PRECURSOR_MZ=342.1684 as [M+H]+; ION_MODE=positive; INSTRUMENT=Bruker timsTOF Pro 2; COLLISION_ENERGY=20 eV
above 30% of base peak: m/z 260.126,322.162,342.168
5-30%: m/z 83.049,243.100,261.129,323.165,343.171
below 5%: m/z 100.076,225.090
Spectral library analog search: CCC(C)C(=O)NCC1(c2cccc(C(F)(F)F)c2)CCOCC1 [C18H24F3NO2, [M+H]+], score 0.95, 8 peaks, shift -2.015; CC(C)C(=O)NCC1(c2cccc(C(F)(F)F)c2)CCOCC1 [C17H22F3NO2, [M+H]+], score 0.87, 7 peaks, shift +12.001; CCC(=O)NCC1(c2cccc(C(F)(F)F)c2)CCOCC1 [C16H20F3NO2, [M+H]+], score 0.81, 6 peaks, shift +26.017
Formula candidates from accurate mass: C13H20FN7O3 (-0.1 ppm), C15H32ClNOS2 (-0.8 ppm), C13H28NO7P (+2.3 ppm), C18H22F3NO2 (+2.5 ppm), C10H21F2N7O4 (-3.5 ppm); 43 CHNOPSFCl formulas within 10 ppm
Candidate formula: C18H22F3NO2
What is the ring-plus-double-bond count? 7
Functional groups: amide, benzene ring, trifluoromethyl
Report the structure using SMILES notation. C1(C(=O)NCC2(c3cccc(C(F)(F)F)c3)CCOCC2)CCC1
Name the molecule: N-({4-[3-(trifluoromethyl)phenyl]oxan-4-yl}methyl)cyclobutanecarboxamide
